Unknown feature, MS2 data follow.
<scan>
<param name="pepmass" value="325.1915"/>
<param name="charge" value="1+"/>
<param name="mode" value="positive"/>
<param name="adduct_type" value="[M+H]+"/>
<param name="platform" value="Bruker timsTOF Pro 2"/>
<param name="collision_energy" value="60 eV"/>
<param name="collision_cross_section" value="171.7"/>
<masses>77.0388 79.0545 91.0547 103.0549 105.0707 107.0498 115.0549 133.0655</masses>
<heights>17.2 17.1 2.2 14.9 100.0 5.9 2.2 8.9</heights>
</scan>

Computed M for [M+H]+: 325.1915 - 1.0073 = 324.1842
Filtering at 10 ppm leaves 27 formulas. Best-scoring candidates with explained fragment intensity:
C20H24N2O2 +1.4 ppm, 100%
C17H25FN2O3 -2.2 ppm, 100%
C18H29O3P -3.7 ppm, 100%
Both C20H24N2O2 and C18H29O3P account for the product ions equally. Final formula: C20H24N2O2 (+1.4 ppm, RDBE 10).
The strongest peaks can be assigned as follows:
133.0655 C9H9O+, loss of C11H16N2O
107.0498 C7H7O+, loss of C13H18N2O
105.0707 C8H9+, loss of C12H16N2O2
103.0549 C8H7+, loss of C12H18N2O2
79.0545 C6H7+, loss of C14H18N2O2
77.0388 C6H5+, loss of C14H20N2O2; phenyl
Formula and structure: C20H24N2O2; Cc1ccccc1CC(C)NC(=O)NCC1COc2ccccc21
